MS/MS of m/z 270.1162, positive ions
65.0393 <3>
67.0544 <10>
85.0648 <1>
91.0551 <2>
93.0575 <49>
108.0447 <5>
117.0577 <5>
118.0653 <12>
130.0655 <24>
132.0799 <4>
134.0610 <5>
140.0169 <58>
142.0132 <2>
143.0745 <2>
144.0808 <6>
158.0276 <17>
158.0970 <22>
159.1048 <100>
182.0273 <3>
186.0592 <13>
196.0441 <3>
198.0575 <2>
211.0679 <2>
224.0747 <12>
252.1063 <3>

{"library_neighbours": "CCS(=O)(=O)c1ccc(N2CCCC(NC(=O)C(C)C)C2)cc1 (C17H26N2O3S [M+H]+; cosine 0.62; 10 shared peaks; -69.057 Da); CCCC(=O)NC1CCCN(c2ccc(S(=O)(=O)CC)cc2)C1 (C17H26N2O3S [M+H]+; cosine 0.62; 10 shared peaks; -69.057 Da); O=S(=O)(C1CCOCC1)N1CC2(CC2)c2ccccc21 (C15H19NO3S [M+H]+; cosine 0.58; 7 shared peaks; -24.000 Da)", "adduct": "[M+H]+", "formula": "C13H19NO3S", "smiles": "c1cc(NC2CCCC2O)ccc1S(=O)(=O)CC", "instrument": "Bruker timsTOF Pro 2", "collision_energy": "40 eV", "ccs": "168.9"}
